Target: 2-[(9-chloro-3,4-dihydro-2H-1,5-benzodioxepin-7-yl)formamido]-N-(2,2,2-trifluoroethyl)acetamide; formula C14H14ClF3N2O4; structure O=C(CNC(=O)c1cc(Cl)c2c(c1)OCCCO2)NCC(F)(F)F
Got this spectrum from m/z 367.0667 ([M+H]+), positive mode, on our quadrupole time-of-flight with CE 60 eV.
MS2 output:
91.0547 ... 38
99.0000 ... 74
107.0132 ... 16 C6H3O2+
112.9793 ... 20 C5H2ClO+
127.0313 ... 31
140.9741 ... 35 C6H2ClO2+
142.9895 ... 33 C6H4ClO2+
154.9901 ... 100
170.9850 ... 92
182.9847 ... 95 C8H4ClO3+
211.0160 ... 57 C10H8ClO3+
